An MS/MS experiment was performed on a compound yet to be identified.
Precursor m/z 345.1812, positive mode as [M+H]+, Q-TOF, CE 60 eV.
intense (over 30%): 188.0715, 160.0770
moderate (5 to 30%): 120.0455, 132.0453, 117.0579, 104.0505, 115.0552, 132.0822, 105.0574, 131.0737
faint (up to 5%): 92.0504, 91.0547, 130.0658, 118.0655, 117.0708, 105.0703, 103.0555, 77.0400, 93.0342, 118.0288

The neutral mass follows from [M+H]+ as 345.1812 - 1.0073 = 344.1739 Da.
Got 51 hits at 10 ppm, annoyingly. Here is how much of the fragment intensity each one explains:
C10H26FN6O4P +0.6 ppm, 73%
C19H24N2O4 +0.9 ppm, 100%
C12H24N8O2S -1.1 ppm, 66%
C9H22F2N8O4 +2.1 ppm, 70%
C17H21FN6O -6.3 ppm, 100%
Candidate C19H24N2O4 preferred (+0.9 ppm, RDBE 9); candidates such as C17H21FN6O achieve the same coverage only with more heteroatom kinds.
Reading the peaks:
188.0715 C11H10NO2+, loss of C8H15NO2
160.0770 C10H10NO+, loss of C9H15NO3
132.0453 C8H6NO+, loss of C11H19NO3
120.0455 C7H6NO+, loss of C12H19NO3
117.0579 C8H7N+, loss of C11H18NO4
115.0552 C9H7+, loss of C10H18N2O4
104.0505 C7H6N+, loss of C12H19NO4
Answer: C19H24N2O4, O=C(O)CCC1CCCN(C(=O)c2ccc(N3CCCC3=O)cc2)C1
Any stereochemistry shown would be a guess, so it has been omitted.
